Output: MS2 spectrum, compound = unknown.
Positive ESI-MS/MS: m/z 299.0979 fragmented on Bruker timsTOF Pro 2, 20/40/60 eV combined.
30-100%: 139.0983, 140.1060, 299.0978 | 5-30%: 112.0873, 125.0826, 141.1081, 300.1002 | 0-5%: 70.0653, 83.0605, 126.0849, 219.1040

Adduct [M+H]+ -> M = 299.0979 - 1.0073 = 298.0906 Da
formula_candidates=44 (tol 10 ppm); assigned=C12H15FN4O2S; error=+2.2 ppm; rdbe=7
Observed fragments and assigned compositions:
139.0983 C6H11N4+, loss of C6H5FO2S
125.0826 C5H9N4+, loss of C7H7FO2S
112.0873 C5H10N3+, loss of C7H6FNO2S
Annotated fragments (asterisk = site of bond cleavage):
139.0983 *Nc1nc(C(C)C)nn1C
Verdict: CC(C)c1nc(NS(=O)(=O)c2ccccc2F)n(C)n1 (formula C12H15FN4O2S).
